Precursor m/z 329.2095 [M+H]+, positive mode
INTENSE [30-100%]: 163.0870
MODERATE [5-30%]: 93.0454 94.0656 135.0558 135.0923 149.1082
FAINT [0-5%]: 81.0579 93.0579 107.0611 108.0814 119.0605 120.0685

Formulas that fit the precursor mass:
C16H28F4O2 (-1.0 ppm), C16H29ClN4O (-2.3 ppm), C17H24N6O (+3.2 ppm), C14H30F2N2O2S (+8.0 ppm); 24 CHNOPSFCl formulas within 10 ppm
Empirical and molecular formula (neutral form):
C17H24N6O
Which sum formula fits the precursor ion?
C17H25N6O+
Interpreted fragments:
163.0870 C9H11N2O+; 135.0923 C8H11N2+; 135.0558 C7H7N2O+; 108.0814 C7H10N+; 107.0611 C6H7N2+; 94.0656 C6H8N+; 93.0454 C5H5N2+; 81.0579 C5H7N+
Loss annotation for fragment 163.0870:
C8H14N4
SMILES:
c1cnnn1CC1CCCN(C(=O)c2c3c(nn2C)CCCC3)C1
Instrument:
Bruker timsTOF Pro 2
Collision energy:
60 eV
CCS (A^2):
171.0
